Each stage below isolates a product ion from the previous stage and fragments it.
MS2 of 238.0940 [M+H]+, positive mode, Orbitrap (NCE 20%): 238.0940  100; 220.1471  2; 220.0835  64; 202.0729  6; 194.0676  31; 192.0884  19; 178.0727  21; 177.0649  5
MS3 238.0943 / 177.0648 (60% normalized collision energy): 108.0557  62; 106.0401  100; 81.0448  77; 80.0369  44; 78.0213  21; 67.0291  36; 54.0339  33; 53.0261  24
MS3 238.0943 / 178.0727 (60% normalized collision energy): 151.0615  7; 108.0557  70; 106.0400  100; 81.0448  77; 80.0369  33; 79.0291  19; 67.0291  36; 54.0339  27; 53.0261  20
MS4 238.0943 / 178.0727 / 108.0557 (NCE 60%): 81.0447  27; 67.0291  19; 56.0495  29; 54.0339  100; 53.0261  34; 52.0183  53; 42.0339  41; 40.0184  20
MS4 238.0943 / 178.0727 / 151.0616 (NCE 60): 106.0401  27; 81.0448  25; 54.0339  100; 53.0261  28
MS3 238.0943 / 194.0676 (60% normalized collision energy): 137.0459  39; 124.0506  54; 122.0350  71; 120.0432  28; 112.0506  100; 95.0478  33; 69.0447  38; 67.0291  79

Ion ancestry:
C9H12N5O3+, minus C2H4O2 gives C7H8N5O+, minus CHN gives C6H7N4O+
C9H12N5O3+, minus C2H4O gives C7H8N5O2+
Composition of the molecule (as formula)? C9H11N5O3
Compound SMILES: CC(O)C(O)c1cnc2[nH]c(N)nc(=O)c2n1
